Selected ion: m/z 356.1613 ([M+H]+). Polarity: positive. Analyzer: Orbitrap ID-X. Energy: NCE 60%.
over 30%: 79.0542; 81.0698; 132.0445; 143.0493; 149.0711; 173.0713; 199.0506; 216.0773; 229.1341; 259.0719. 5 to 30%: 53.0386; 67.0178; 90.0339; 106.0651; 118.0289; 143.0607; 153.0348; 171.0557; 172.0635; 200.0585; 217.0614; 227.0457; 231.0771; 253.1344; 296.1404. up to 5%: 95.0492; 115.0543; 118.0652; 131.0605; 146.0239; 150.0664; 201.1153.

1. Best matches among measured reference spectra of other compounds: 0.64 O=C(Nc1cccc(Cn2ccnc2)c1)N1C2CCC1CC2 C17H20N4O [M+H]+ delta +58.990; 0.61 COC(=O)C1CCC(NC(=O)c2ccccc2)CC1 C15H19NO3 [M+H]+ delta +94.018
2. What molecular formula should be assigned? C19H21N3O4
3. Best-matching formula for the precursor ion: C19H22N3O4+
4. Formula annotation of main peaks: 259.0719 C13H11N2O4+, 216.0773 C11H10N3O2+, 199.0506 C11H7N2O2+, 81.0698 C6H9+, 79.0542 C6H7+
5. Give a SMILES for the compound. N1(C(=O)c2ccc(-n3[nH]c(CC(=O)OC)cc3=O)cc2)C2CCC1CC2
